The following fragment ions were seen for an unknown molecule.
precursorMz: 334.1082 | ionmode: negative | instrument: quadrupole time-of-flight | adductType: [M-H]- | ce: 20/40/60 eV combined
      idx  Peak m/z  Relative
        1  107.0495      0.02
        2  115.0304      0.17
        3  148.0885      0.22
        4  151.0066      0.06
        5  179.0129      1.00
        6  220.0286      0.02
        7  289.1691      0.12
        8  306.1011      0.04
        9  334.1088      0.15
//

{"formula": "C15H18ClN5O2", "smiles": "CC1(C)CC(NC(=O)c2ccc(-n3cnnn3)cc2Cl)CCO1"}
